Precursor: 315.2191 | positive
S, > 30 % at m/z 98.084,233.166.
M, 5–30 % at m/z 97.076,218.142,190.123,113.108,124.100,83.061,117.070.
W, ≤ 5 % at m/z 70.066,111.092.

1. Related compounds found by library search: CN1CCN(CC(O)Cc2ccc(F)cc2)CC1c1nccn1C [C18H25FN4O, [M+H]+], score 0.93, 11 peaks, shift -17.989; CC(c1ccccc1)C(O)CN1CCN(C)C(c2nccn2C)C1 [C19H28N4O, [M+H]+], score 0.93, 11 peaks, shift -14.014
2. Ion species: [M+H]+
3. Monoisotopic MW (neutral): 314.2107
4. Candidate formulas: C18H26N4O (+3.7 ppm), C8H24F2N10O (+5.0 ppm), C15H30N4OS (-7.0 ppm), C13H26F4N4 (+7.8 ppm), C17H30O5 (+8.0 ppm); 13 CHNOPSFCl formulas within 10 ppm
5. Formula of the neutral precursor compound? C18H26N4O
6. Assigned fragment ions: 233.166 C14H21N2O+; 98.084 C5H10N2+; 97.076 C5H9N2+
7. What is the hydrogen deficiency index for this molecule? 8
8. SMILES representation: n1(C)ccnc1C1CN(CC(O)Cc2ccccc2)CCN1C
9. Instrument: Bruker timsTOF Pro 2
10. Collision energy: 40 eV
11. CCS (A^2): 176.5
